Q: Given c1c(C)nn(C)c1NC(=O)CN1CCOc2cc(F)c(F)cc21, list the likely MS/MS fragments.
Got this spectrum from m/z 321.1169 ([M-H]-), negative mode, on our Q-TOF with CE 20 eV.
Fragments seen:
strong (>30%): 156.027 [C7H4F2NO-] 184.022 [C8H4F2NO2-] 210.037 [C10H6F2NO2-] 321.117 [C15H15F2N4O2-]
medium (5-30%): 110.072 [C5H8N3-] 140.031 [C7H4F2N-] 154.011 [C7H2F2NO-] 184.058 [C9H8F2NO-]
weak (<5%): 172.058 [C8H8F2NO-]
